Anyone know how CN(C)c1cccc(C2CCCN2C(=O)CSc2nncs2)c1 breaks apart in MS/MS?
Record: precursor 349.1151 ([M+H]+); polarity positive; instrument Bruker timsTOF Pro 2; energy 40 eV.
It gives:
add_peak(158.9687, 100) C4H3N2OS2+
add_peak(174.1283, 97) C12H16N+
add_peak(159.1047, 43) C11H13N+
add_peak(130.9738, 26) C3H3N2S2+
add_peak(158.0966, 15) C11H12N+
add_peak(144.0812, 14) C10H10N+
add_peak(134.0968, 13) C9H12N+
add_peak(172.1126, 12) C12H14N+
add_peak(191.1547, 11) C12H19N2+
CCS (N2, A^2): 172.6
